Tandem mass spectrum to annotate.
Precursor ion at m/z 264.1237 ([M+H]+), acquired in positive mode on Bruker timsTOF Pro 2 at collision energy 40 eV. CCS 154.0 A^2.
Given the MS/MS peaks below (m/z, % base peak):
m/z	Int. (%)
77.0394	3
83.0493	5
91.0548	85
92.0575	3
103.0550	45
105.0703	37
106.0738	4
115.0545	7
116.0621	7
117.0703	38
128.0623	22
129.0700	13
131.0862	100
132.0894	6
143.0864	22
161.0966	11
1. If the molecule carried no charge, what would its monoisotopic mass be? 263.1158
2. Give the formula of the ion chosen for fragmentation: C14H18NO4+
3. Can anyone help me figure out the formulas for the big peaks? 131.0862 C10H11+, 103.0550 C8H7+, 91.0548 C7H7+
4. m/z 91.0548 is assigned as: C7H7+
5. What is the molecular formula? C14H17NO4
6. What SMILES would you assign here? O=C(O)CNC(=O)C1(c2ccccc2)CCOCC1
